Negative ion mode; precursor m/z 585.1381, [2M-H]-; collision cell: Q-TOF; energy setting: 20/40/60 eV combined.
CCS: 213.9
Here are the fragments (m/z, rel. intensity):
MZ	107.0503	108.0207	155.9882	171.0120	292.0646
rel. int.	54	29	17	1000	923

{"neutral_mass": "293.0722", "precursor_ion": "C28H29N2O8S2-", "fragments": "292.0646 C14H14NO4S-; 171.0120 C7H7O3S-; 107.0503 C7H7O-", "formula": "C14H15NO4S", "groups": "phenol; methoxy; aniline nitrogen; sulfonamide; benzene ring", "smiles": "O=S(=O)(Nc1ccc(C)cc1O)c1ccc(OC)cc1"}
